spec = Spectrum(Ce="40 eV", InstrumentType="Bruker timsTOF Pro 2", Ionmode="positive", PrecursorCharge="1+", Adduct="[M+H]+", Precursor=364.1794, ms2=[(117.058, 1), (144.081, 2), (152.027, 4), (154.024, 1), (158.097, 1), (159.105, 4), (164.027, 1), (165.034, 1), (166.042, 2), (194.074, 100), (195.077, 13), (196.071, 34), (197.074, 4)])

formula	C19H26ClN3O2
fragments	194.074 C11H13ClN+; 159.105 C11H13N+; 152.027 C8H7ClN+
rdbe	8
smiles	CC(=O)NC1CCCN(C(=O)CN2CC(C)(C)c3c(Cl)cccc32)C1
